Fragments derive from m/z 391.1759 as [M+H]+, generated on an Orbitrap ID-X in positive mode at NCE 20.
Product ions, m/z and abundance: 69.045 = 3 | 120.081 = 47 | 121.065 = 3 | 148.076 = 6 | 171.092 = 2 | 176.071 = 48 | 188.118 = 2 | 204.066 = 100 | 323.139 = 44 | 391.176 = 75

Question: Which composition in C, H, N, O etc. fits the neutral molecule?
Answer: C22H22N4O3
Question: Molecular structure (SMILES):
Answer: c1ccc(CNC(=O)CN2C(=O)C(C)Oc3ccccc32)c(Cn2ccnc2)c1
